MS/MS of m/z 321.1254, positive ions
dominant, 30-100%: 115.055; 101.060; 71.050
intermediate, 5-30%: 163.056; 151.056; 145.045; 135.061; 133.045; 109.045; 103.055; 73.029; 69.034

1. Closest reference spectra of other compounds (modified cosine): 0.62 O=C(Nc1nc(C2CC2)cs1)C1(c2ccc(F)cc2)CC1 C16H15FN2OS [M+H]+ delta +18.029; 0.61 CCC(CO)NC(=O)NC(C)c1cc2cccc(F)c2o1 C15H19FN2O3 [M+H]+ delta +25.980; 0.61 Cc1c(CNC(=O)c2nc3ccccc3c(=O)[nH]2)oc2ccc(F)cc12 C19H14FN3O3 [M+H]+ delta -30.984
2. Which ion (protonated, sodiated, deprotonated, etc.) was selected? [M+H]+
3. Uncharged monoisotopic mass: 320.1172
4. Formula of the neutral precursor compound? C16H17FN2O4
5. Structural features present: methoxy, benzene ring, aryl fluoride
6. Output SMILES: COC1(c2nnc(C3(Oc4ccccc4F)CC3)o2)CCOC1
7. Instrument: Bruker timsTOF Pro 2
8. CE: 40 eV
9. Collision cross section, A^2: 172.5
